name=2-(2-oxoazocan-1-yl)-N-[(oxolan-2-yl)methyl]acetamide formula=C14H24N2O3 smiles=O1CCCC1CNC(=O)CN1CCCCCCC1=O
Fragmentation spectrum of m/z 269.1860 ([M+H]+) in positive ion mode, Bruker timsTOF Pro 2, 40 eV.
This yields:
- MAJOR (> 30 %): 140.108 [C8H14NO+], 112.112 [C7H14N+]
- MODERATE (5–30 %): 99.080 [C6H11O+], 96.081 [C6H10N+], 95.083, 84.083, 81.070 [C6H9+], 70.067
